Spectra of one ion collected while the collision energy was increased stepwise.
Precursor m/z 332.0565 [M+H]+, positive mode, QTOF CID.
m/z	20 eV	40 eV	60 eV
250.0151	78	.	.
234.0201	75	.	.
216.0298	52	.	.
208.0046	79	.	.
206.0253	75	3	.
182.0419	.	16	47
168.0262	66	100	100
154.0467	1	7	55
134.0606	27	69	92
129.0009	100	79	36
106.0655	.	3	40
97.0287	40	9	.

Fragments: 250.0151 C9H7F3NO2S+, 234.0201 C9H7F3NOS+, 154.0467 C8H6F2N+, 134.0606 C8H8NO+, 129.0009 C5H5O2S+, 106.0655 C7H8N+
Formula: C14H12F3NO3S
Smiles: Cc1occc1S(=O)CC(=O)Nc1ccccc1C(F)(F)F
